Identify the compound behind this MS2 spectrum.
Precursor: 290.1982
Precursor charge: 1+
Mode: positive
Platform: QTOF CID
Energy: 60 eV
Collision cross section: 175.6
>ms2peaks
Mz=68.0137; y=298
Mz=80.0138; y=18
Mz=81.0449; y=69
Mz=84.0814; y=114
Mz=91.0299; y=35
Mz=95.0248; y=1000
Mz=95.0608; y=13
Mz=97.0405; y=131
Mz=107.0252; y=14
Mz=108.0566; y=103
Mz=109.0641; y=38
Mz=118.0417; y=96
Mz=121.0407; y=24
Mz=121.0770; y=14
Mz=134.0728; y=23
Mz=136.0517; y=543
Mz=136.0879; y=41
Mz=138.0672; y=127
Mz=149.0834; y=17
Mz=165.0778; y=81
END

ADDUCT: [M+H]+
NEUTRAL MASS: 289.1903
PRECURSOR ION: C15H24N5O+
FRAGMENTS: 165.0778 C7H9N4O+, 138.0672 C6H8N3O+, 136.0879 C7H10N3+, 136.0517 C6H6N3O+, 118.0417 C6H4N3+, 108.0566 C5H6N3+, 84.0814 C5H10N+, 68.0137 C3H2NO+
DIAGNOSTIC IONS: 84.0814 = tetrahydropyridinium (piperidine type)
FORMULA: C15H23N5O
RDBE: 7
GROUPS: amide; secondary amine; aniline nitrogen; piperidine; pyrimidine
SMILES: Cc1ncc(C(=O)N2CCC(NCC3CC3)CC2)c(N)n1
NAME: 5-{4-[(cyclopropylmethyl)amino]piperidine-1-carbonyl}-2-methylpyrimidin-4-amine
